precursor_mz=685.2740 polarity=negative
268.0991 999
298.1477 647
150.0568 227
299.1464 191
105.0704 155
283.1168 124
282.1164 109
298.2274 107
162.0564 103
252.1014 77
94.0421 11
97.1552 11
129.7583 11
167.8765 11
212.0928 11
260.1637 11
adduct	[2M-H]-
formula	C19H21NO5
rdbe	10
smiles	COc1ccc(C(NC(=O)c2ccc(C)cc2C)C(=O)O)c(OC)c1
name	2-(2,4-dimethoxyphenyl)-2-[(2,4-dimethylphenyl)formamido]acetic acid
instrument	Bruker timsTOF Pro 2
collision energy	60 eV
ccs	255.8
